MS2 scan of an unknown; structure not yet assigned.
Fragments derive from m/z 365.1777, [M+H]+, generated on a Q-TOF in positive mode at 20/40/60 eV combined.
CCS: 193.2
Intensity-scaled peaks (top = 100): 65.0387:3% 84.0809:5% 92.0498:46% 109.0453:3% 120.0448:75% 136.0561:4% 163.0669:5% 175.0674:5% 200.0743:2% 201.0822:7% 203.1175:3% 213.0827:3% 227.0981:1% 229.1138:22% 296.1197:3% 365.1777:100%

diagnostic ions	109.0453 = fluorobenzyl, 84.0809 = tetrahydropyridinium (piperidine type)
formula	C21H21FN4O
groups	amide; benzene ring; pyridine; piperidine; imidazole; aryl fluoride
smiles	Cc1ccc(C(=O)N2CCCCC2c2ncc(-c3cccc(F)c3)[nH]2)cn1
